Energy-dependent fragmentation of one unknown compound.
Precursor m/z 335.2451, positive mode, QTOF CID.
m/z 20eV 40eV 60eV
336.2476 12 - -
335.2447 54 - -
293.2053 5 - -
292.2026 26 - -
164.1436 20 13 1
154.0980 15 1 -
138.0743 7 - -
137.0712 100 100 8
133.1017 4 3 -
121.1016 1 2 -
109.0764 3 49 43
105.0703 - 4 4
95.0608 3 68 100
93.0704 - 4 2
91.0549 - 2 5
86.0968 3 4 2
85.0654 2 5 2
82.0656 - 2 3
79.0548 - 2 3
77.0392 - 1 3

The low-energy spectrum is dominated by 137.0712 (C7H9N2O+), the high-energy spectrum by 95.0608 (C5H7N2+).
1. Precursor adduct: [M+H]+
2. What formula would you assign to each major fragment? 292.2026 C16H26N3O2+; 164.1436 C11H18N+; 154.0980 C7H12N3O+; 137.0712 C7H9N2O+; 109.0764 C6H9N2+; 95.0608 C5H7N2+
3. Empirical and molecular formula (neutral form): C18H30N4O2
4. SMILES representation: C1(O)CC2(CC1NC(=O)CCc1ccn(C)n1)CN(C)C2C(C)C
